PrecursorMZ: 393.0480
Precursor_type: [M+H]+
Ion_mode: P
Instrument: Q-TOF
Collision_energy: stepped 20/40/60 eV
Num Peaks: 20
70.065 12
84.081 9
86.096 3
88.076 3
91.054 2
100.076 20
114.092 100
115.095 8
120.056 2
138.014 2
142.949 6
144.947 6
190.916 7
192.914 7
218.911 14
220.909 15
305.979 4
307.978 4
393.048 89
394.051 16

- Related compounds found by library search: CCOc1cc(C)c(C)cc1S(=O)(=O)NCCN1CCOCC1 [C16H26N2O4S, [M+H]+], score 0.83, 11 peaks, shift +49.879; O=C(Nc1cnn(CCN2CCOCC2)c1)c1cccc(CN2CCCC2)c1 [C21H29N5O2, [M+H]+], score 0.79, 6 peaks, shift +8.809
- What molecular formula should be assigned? C14H21BrN2O4S
- MS2 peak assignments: 305.979 C10H13BrNO3S+; 218.911 C6H4BrO2S+; 190.916 C5H4BrOS+; 142.949 C5H4Br+; 114.092 C6H12NO+; 100.076 C5H10NO+; 84.081 C5H10N+; 70.065 C4H8N+
- Structure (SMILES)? c1c(Br)ccc(OCC)c1S(=O)(=O)NCCN1CCOCC1
